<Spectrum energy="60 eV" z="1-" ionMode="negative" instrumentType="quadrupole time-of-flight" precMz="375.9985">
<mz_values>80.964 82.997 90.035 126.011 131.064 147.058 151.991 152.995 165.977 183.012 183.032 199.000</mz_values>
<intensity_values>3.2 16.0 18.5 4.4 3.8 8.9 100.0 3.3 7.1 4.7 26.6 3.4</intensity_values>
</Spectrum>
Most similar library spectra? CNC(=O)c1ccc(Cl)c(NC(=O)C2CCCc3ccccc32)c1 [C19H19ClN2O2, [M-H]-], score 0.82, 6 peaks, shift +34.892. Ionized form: [M-H]-. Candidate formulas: C16H12ClN3O2S2 (-0.5 ppm), C12H9ClFN3O8 (-1.2 ppm), C13H4F5N3O5 (-3.5 ppm); 166 CHNOPSFCl formulas within 10 ppm. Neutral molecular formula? C16H12ClN3O2S2. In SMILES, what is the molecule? CNC(=O)c1ccc(Cl)c(NC(=O)c2csc(-c3cccs3)n2)c1.
